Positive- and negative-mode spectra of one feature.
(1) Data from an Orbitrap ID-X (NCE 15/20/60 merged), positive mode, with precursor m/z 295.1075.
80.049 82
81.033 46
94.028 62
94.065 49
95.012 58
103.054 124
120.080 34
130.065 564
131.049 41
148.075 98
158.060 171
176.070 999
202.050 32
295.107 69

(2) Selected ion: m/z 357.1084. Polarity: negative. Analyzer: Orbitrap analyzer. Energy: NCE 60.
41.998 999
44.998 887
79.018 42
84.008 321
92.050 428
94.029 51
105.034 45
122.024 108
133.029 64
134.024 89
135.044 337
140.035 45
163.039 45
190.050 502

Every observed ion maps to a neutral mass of 312.1108 from 295.1075 as [M+H-H2O]+, 312.1102 from 357.1084 as [M+HCOO]-.
- Formula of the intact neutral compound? C17H16N2O4
- Annotate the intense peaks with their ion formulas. from the [M+H-H2O]+ precursor, 176.070 C10H10NO2+, 158.060 C10H8NO+, 148.075 C9H10NO+, 130.065 C9H8N+, 103.054 C8H7+
- Inferred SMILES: O=C(NCC(O)c1ccc(-c2ccco2)o1)Nc1ccccc1
